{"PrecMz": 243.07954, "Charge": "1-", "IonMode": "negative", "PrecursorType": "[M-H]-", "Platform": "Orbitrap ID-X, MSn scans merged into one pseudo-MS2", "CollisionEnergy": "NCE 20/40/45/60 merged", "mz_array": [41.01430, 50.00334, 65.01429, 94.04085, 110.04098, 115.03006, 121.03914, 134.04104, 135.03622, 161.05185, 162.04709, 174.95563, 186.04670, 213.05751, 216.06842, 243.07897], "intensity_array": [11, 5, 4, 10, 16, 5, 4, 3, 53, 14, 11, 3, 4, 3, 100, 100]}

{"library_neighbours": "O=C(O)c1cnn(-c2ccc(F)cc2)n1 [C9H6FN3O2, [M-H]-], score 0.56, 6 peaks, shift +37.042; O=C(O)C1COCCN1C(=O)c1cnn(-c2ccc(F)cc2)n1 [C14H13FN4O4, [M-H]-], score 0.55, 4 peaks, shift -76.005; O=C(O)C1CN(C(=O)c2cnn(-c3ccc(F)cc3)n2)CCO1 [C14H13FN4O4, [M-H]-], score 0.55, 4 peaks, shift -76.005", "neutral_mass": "244.0873", "candidate_formulas": "C7H14F2N2O5 (-1.1 ppm), C10H19ClF2S (+1.7 ppm), C11H9FN6 (-1.9 ppm), C13H12F4 (-2.9 ppm); 13 CHNOPSFCl formulas within 5 ppm", "formula": "C11H9FN6", "fragments": "110.04098 C6H5FN-", "class": "Pyrazolopyrimidines / Pyrazolo3,4-dpyrimidines", "smiles": "Nc1ncnc2n[nH]c(Nc3ccc(F)cc3)c12"}
